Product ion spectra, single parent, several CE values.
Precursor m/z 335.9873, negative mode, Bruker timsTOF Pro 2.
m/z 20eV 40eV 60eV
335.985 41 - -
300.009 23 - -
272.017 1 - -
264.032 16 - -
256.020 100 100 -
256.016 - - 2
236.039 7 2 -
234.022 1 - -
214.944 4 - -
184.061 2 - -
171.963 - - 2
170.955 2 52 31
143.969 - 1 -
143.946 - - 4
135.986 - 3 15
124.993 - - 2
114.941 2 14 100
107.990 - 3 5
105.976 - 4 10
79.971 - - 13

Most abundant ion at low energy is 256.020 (C11H11ClNO2S-); at high energy it is 114.941 (C4ClS-).
adduct: [M-H]-
fragments: 300.009 C12H11ClNO4S-; 264.032 C12H10NO4S-; 256.020 C11H11ClNO2S-; 170.955 C6H2ClNOS-; 114.941 C4ClS-; 79.971 C4S-
formula: C12H13Cl2NO4S
smiles: O=C(O)CN(C(=O)c1cc(Cl)sc1Cl)C1CCOCC1
name: 2-[1-(2,5-dichlorothiophen-3-yl)-N-(oxan-4-yl)formamido]acetic acid
